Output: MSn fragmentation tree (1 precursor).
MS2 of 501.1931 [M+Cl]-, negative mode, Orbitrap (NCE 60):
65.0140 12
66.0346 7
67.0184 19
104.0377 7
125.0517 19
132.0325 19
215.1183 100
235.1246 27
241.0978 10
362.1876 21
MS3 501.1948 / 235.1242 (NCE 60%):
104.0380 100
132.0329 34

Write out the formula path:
C23H27ClFN8O2-, minus C7H12ClFN6O2 gives C16H15N2-
Deduce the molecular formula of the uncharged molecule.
C23H27FN8O2
Give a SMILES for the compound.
O=C(Nc1ccc(F)c(NC(=O)C2CCCCC2)c1)C1CCN(c2ccc3nnnn3n2)CC1
